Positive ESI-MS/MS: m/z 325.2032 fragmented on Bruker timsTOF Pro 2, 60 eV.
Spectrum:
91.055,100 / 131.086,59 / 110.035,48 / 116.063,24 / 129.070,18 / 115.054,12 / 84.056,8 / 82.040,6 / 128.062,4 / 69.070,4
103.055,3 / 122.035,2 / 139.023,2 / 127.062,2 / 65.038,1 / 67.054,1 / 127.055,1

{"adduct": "[M+H]+", "formula": "C19H24N4O", "rdbe": "10", "smiles": "CC(C1CC1)n1cc(NC(=O)NC2CCc3ccccc3C2)cn1", "name": "3-[1-(1-cyclopropylethyl)-1H-pyrazol-4-yl]-1-(1,2,3,4-tetrahydronaphthalen-2-yl)urea"}
